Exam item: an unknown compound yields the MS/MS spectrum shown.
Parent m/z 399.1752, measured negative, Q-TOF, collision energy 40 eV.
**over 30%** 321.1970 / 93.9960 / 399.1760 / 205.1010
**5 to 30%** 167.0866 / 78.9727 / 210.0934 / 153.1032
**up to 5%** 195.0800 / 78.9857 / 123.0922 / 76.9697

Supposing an [M-H]- ion, M works out to 399.1752 + 1.0073 = 400.1825 Da.
Filtering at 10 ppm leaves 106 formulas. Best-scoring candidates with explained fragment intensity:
C13H30FN6O3PS +0.8 ppm, 98%
C22H28N2O3S +1.0 ppm, 100%
C19H29FN2O4S -1.8 ppm, 100%
C12H26F2N8O3S +2.0 ppm, 98%
Rather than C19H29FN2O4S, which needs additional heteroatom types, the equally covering C22H28N2O3S is selected (+1.0 ppm, RDBE 10).
Peak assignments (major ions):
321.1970 C21H25N2O-, loss of CH2O2S
205.1010 C8H17N2O2S-, loss of C14H10O
167.0866 C13H11-, loss of C9H16N2O3S
93.9960 CH4NO2S-, loss of C21H23NO
78.9727 HNO2S-, loss of C22H26NO
Likely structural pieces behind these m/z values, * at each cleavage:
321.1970 *NC1CCCCC1CNC(=O)C1CC1c1ccc2ccccc2c1
205.1010 *NCC1CCCCC1NS(C)(=O)=O
167.0866 *C1CC1c1ccc2ccccc2c1
93.9960 *NS(C)(=O)=O
Spectrum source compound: CS(=O)(=O)NC1CCCCC1CNC(=O)C1CC1c1ccc2ccccc2c1, C22H28N2O3S.
